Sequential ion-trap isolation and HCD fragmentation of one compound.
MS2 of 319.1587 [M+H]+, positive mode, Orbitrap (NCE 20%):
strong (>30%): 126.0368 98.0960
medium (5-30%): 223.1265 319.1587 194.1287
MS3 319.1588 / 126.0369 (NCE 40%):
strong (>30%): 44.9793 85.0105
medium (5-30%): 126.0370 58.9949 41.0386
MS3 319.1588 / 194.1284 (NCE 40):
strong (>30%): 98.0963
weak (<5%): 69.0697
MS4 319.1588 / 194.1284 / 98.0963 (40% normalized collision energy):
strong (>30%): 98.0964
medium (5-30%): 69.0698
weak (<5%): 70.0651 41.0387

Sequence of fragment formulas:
C16H23N4OS+, minus C10H15N3O gives C6H8NS+
C16H23N4OS+, minus C6H7NS gives C10H16N3O+, minus C4H4N2O gives C6H12N+
FORMULA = C16H22N4OS
SMILES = Cc1nc(C)c(CN2CCC(COc3cnccn3)CC2)s1
